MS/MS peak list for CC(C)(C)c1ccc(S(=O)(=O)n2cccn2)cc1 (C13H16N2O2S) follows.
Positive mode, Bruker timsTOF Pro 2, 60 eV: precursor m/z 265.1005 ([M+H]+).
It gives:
> 30 %: m/z 77.0383	91.0544	105.0702	115.0544	117.0697
5–30 %: m/z 65.0390	79.0545	103.0549
CCS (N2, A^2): 160.6
